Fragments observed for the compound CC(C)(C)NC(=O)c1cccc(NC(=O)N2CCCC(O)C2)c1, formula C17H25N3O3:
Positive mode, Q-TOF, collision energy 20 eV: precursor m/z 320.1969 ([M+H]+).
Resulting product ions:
# MZ	RelativeIntensity	label
84.0813	26	C5H10N+
102.0919	40	C5H12NO+
137.0717	4	C7H9N2O+
246.1241	8	C13H16N3O2+
247.1085	48	C13H15N2O3+
264.1350	100	C13H18N3O3+
302.1866	3	C17H24N3O2+
320.1975	49	C17H26N3O3+
Collision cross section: 185.9
